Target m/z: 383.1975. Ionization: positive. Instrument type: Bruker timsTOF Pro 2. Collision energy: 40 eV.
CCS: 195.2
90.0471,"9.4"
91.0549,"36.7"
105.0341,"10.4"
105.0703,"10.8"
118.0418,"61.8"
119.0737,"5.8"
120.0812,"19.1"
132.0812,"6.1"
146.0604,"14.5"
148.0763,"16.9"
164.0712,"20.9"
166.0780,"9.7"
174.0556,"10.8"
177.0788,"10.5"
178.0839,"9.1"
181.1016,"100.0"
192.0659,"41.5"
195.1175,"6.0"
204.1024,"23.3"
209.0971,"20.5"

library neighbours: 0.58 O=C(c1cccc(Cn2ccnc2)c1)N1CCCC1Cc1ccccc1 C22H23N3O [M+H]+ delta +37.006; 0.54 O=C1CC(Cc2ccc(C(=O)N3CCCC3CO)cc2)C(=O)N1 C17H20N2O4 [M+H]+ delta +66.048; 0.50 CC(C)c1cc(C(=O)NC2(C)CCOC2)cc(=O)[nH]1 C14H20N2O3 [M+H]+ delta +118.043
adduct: [M+H]+
neutral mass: 382.1893
formula: C22H26N2O4
diagnostic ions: 91.0549 = benzyl/tropylium
smiles: c1ccccc1CCN(CC(=O)O)C(=O)c1ccc(CN2CCOCC2)cc1
name: 2-(1-{4-[(morpholin-4-yl)methyl]phenyl}-N-(2-phenylethyl)formamido)acetic acid
